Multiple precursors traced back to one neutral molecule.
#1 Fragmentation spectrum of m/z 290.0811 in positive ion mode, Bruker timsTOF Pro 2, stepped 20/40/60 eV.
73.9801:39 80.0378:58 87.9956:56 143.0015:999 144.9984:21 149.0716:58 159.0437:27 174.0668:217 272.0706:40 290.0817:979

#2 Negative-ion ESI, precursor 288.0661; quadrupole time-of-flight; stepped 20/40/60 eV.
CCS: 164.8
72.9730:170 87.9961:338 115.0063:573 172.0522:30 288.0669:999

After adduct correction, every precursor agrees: 289.0738 from 290.0811 as [M+H]+; 289.0734 from 288.0661 as [M-H]-.
{"formula": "C13H12ClN5O", "fragments": "from the [M-H]- precursor, 172.0522 C9H6N3O-; 115.0063 C4H4ClN2-", "smiles": "Cn1ncc(Cl)c1C(=O)Nc1nc2ccccc2n1C"}
